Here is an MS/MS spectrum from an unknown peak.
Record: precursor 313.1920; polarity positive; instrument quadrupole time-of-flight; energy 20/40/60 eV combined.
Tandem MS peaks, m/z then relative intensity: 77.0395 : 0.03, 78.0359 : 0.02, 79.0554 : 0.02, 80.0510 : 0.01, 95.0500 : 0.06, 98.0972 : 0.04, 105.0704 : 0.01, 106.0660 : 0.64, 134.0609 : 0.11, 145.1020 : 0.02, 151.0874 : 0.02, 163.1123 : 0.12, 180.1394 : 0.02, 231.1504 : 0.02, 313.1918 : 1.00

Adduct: [M+H]+. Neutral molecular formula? C19H24N2O2. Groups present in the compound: amide, pyridine, piperidine, furan. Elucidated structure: Cc1ccc(C2CC(C)CCN2C(=O)CCc2ccncc2)o1. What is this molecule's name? 1-[4-methyl-2-(5-methylfuran-2-yl)piperidin-1-yl]-3-(pyridin-4-yl)propan-1-one.
